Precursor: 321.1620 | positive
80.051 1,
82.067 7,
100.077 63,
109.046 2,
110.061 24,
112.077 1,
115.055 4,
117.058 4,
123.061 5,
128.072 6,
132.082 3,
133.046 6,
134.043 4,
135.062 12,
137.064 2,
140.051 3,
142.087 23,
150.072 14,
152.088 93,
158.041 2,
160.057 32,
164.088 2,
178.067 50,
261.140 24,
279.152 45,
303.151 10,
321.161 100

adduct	[M+H]+
formula	C17H21FN2O3
smiles	CC(=O)N1CCCC(O)(C(=O)N2CCc3cccc(F)c3C2)C1
instrument	Bruker timsTOF Pro 2
collision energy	stepped 20/40/60 eV
ccs	170.7
